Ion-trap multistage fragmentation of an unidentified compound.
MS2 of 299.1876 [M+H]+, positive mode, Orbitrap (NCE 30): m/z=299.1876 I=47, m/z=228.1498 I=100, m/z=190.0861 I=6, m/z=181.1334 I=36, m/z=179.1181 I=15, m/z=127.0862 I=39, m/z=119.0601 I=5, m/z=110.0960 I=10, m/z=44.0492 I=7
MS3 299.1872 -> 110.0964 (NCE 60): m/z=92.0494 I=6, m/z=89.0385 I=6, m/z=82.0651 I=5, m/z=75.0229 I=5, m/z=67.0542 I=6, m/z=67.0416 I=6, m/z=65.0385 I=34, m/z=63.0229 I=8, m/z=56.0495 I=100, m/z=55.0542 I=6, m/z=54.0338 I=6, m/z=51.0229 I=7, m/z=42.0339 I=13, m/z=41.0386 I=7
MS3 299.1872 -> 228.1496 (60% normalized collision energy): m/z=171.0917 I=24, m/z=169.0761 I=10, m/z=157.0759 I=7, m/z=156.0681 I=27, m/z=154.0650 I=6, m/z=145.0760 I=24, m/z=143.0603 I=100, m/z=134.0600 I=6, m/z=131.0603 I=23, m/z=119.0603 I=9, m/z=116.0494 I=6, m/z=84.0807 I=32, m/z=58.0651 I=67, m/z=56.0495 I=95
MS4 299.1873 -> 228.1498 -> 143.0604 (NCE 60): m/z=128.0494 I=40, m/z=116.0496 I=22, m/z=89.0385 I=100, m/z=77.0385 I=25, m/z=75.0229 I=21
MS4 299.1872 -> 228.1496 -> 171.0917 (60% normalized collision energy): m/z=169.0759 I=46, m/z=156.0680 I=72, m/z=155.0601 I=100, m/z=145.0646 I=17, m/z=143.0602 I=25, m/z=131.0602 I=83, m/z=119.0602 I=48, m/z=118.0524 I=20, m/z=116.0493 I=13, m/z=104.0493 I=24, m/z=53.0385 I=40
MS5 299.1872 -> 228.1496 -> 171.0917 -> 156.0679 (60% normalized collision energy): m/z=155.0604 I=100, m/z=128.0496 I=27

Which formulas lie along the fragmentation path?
C17H23N4O+ -(C10H11N3O)-> C7H12N+
C17H23N4O+ -(C3H5NO)-> C14H18N3+ -(C5H11N)-> C9H7N2+
C17H23N4O+ -(C3H5NO)-> C14H18N3+ -(C3H7N)-> C11H11N2+ -(CH3)-> C10H8N2+
FORMULA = C17H22N4O
SMILES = CN1CCC(N2CCC(c3c[nH]c4ncccc34)CC2)C1=O
